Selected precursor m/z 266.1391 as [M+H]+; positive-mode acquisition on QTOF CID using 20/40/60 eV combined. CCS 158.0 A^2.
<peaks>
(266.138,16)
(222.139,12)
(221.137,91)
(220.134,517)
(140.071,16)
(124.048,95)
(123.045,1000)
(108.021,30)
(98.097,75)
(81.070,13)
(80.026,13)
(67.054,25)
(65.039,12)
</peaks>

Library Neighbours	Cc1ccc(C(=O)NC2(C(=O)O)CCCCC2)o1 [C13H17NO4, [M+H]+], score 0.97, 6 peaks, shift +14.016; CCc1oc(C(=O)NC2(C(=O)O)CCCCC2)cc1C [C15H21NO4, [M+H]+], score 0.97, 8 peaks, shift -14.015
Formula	C14H19NO4
Smiles	C1CCCCC1(NC(=O)c1ccc(CC)o1)C(=O)O
